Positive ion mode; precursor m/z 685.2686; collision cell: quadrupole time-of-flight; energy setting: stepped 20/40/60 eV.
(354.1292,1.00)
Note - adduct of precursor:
[2M+Na]+
Which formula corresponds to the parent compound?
C16H20F3NO3
